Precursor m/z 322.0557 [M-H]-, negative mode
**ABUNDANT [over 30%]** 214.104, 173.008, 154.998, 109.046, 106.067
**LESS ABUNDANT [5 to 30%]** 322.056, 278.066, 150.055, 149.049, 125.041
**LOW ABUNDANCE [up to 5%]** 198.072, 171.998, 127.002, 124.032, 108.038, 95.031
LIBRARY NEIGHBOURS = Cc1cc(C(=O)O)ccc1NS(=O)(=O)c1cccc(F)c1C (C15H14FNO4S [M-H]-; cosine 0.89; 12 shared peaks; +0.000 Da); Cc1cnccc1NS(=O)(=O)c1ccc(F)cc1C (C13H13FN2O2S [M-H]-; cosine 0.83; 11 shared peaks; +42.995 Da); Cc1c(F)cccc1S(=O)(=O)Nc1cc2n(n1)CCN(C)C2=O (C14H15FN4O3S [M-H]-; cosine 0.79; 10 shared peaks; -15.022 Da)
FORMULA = C15H14FNO4S
SMILES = Cc1cc(C(=O)O)ccc1NS(=O)(=O)c1cc(F)ccc1C
NAME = 4-(5-fluoro-2-methylbenzenesulfonamido)-3-methylbenzoic acid
INSTRUMENT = Bruker timsTOF Pro 2
COLLISION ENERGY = 40 eV
CCS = 169.4
